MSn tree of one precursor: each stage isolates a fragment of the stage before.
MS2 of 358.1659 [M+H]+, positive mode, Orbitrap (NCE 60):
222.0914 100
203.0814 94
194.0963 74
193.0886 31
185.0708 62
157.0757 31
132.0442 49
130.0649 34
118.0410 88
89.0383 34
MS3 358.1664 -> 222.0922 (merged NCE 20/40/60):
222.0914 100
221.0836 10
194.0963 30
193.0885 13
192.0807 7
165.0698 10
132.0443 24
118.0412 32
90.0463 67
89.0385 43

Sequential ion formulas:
C21H20N5O+ -(C6H8N4)-> C15H12NO+
Question: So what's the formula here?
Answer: C21H19N5O
Question: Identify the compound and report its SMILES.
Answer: O=C(Nc1ccc(Cn2ccnc2)cc1)c1cccc(Cn2ccnc2)c1
